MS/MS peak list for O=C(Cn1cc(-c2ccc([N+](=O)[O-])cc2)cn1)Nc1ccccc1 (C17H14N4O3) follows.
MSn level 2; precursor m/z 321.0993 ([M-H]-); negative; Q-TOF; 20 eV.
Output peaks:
175.0517	51
188.0474	9	C9H6N3O2-
202.0633	47	C10H8N3O2-
321.0984	100	C17H13N4O3-
Collision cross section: 188.6
